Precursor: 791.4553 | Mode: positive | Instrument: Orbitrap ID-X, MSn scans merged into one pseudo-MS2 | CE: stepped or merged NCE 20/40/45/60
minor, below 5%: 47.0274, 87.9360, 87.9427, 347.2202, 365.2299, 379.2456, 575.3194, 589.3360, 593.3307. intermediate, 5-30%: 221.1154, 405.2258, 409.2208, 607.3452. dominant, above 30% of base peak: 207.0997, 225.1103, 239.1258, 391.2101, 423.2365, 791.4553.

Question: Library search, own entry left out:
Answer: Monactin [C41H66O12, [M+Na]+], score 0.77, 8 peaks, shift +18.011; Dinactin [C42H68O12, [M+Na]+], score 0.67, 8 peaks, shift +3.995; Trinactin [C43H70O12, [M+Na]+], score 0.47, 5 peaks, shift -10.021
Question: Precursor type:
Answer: [M+Na]+
Question: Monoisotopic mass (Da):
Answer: 768.4660
Question: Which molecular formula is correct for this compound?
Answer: C41H68O13
Question: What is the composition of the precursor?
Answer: C41H68NaO13+
Question: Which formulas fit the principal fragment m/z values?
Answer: 423.2365 C21H36NaO7+, 391.2101 C20H32NaO6+, 239.1258 C11H20NaO4+, 225.1103 C10H18NaO4+, 207.0997 C10H16NaO3+
Question: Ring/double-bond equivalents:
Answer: 8
Question: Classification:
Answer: Organic acids and derivatives > Carboxylic acids and derivatives > Tetracarboxylic acids and derivatives
Question: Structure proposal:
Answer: O(C(=O)C(C)C1CCC(CC(C)OC(=O)C(C)C2CCC(CC(C)OC(=O)C(C)C3CCC(CC(O)CC)O3)O2)O1)C(C)CC1CCC(C(C)C(=O)O)O1
